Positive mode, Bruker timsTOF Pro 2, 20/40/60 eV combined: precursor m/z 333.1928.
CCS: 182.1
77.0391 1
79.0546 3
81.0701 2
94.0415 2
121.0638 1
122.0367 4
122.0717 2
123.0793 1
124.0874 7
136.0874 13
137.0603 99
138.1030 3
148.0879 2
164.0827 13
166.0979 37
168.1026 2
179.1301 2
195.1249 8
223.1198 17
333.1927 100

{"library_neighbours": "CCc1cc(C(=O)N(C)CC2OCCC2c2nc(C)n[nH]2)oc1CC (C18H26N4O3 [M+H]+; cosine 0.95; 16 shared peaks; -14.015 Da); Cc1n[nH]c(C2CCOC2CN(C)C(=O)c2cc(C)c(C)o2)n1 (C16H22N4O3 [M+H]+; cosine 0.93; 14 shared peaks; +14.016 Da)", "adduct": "[M+H]+", "neutral_mass": "332.1848", "candidate_formulas": "C9H26ClFN8O2 (+1.2 ppm), C17H24N4O3 (+2.1 ppm), C14H28ClF3N2O (+3.9 ppm), C10H21FN10O2 (+6.7 ppm), C14H25F5N2O (-9.6 ppm); 24 CHNOPSFCl formulas within 10 ppm", "formula": "C17H24N4O3", "precursor_ion": "C17H25N4O3+", "fragments": "223.1198 C10H15N4O2+, 166.0979 C8H12N3O+, 137.0603 C8H9O2+", "groups": "amide; furan", "smiles": "CCc1cc(C)c(C(=O)N(C)CC2OCCC2c2nc(C)n[nH]2)o1"}
